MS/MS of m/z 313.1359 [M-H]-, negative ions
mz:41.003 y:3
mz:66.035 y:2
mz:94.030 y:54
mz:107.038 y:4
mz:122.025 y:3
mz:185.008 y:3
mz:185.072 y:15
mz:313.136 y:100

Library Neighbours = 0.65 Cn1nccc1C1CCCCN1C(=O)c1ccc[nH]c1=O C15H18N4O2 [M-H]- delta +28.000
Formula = C18H19FN2O2
Smiles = O=C(c1ccc[nH]c1=O)N1CCC(Cc2ccc(F)cc2)CC1
Instrument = Orbitrap ID-X, MSn scans merged into one pseudo-MS2
Collision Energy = NCE 20/40/60 merged
